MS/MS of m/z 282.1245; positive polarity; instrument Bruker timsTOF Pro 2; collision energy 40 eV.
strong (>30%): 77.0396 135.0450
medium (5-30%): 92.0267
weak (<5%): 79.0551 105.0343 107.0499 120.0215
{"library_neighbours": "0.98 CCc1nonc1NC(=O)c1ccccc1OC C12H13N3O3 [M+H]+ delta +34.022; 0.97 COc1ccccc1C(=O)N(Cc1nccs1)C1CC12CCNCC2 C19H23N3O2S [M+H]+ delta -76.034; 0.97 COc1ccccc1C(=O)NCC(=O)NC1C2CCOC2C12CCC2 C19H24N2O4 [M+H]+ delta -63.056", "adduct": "[M+H]+", "candidate_formulas": "C16H15N3O2 (+2.8 ppm), C13H19ClF3N (+5.0 ppm), C8H19N5O4S (+5.2 ppm); 21 CHNOPSFCl formulas within 10 ppm", "formula": "C16H15N3O2", "precursor_ion": "C16H16N3O2+", "groups": "methoxy; benzene ring; pyridine", "smiles": "CCc1cccnc1-c1noc(-c2ccccc2OC)n1"}
